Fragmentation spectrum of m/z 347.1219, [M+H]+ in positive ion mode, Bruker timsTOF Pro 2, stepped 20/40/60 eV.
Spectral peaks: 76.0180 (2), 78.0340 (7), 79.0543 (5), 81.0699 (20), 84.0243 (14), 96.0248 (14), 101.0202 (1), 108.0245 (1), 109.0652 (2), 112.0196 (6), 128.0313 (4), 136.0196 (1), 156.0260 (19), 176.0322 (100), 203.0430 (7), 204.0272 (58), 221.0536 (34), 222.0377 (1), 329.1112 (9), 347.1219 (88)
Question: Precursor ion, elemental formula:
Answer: C15H18F3N2O4+
Question: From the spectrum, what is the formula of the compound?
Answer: C15H17F3N2O4
Question: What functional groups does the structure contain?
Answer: carboxylic acid; amide; pyridine; trifluoromethyl
Question: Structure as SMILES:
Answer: O=C(NC1CCC(C(=O)O)CC1)c1ncccc1OCC(F)(F)F
